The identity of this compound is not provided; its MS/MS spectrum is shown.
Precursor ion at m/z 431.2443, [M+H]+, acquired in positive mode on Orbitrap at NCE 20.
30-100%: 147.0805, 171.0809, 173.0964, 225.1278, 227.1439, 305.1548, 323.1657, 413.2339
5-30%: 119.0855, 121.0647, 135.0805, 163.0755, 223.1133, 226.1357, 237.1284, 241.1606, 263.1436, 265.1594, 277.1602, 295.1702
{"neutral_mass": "430.2355", "precursor_ion": "C25H35O6+", "fragments": "413.2339 C25H33O5+; 323.1657 C21H23O3+; 225.1278 C16H17O+; 173.0964 C12H13O+; 147.0805 C10H11O+", "neutral_losses": "H2O (water) to 413.2339", "formula": "C25H34O6", "rdbe": "9", "class": "Steroids and steroid derivatives / Hydroxysteroids", "groups": "ketone, alcohol, steroid-type tetracycle", "smiles": "CCCC1OC2CC3C4CCC5=CC(=O)C=CC5(C)C4C(O)CC3(C)C2(C(=O)CO)O1", "name": "budesonide"}
